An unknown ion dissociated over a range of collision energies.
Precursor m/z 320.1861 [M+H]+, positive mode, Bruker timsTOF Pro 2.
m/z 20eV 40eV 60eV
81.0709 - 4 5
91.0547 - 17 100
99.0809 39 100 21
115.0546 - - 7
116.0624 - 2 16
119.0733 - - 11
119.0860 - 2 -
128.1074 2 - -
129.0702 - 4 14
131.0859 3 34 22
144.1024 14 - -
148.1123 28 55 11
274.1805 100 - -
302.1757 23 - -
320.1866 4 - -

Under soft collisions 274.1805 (C17H24NO2+) leads; under hard collisions 91.0547 (C7H7+) leads.
Identify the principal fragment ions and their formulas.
302.1757 C18H24NO3+, 274.1805 C17H24NO2+, 148.1123 C10H14N+, 144.1024 C7H14NO2+, 131.0859 C10H11+, 129.0702 C10H9+, 119.0733 C8H9N+, 116.0624 C9H8+
Formula:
C18H25NO4
Which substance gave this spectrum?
2-{[(3,5-dimethyloxolan-2-yl)formamido]methyl}-2-phenylbutanoic acid
Structure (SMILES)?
CCC(CNC(=O)C1OC(C)CC1C)(C(=O)O)c1ccccc1
